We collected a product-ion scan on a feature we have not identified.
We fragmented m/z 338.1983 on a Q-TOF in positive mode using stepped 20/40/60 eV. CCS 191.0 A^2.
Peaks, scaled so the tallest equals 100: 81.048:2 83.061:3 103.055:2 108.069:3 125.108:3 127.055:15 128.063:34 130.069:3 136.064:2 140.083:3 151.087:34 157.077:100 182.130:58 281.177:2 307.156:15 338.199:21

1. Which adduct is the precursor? [M+H]+
2. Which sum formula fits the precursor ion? C19H24N5O+
3. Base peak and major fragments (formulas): 307.156 C18H19N4O+; 182.130 C9H16N3O+; 157.077 C10H9N2+; 151.087 C8H11N2O+; 140.083 C6H10N3O+; 125.108 C7H13N2+; 83.061 C4H7N2+
4. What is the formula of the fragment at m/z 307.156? C18H19N4O+
5. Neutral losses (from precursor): CH5N (methylamine) to 307.156
6. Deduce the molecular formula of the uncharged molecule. C19H23N5O
7. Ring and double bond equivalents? 11
8. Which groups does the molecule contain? amide; benzene ring; pyrazole
9. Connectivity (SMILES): CC(C)c1cc(C(=O)N(C)Cc2cc(-c3ccccc3)[nH]n2)n(C)n1
